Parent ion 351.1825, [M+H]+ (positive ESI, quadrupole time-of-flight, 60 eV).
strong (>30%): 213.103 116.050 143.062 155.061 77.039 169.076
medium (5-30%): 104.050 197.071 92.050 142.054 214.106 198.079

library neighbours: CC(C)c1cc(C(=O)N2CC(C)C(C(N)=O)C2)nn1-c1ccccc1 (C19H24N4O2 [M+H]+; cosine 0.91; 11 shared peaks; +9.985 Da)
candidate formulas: C15H25F3N4S (+0.1 ppm), C14H28Cl2N6 (-0.1 ppm), C20H22N4O2 (+2.7 ppm); 44 CHNOPSFCl formulas within 10 ppm
formula: C20H22N4O2
fragments: 213.103 C13H13N2O+, 197.071 C12H9N2O+, 169.076 C11H9N2+, 155.061 C10H7N2+, 143.062 C9H7N2+, 104.050 C7H6N+, 92.050 C6H6N+, 77.039 C6H5+
smiles: COc1ccc(C)nc1NC(=O)c1cc(C(C)C)n(-c2ccccc2)n1
name: N-(3-methoxy-6-methylpyridin-2-yl)-1-phenyl-5-(propan-2-yl)-1H-pyrazole-3-carboxamide
